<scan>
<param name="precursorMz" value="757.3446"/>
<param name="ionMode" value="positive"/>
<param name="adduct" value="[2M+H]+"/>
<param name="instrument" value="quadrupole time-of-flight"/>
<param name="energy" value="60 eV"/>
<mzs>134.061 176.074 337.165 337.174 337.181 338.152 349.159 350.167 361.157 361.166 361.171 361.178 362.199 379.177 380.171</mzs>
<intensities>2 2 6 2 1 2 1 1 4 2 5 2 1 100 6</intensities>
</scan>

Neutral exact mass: 378.1692. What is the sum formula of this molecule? C21H22N4O3. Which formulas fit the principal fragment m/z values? 379.177 C21H23N4O3+; 337.165 C19H21N4O2+. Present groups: amide; benzene ring; imidazole. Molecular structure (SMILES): CC(=O)Nc1cccc(C(=O)Nc2ccc3[nH]c(C4CCCO4)nc3c2)c1C.
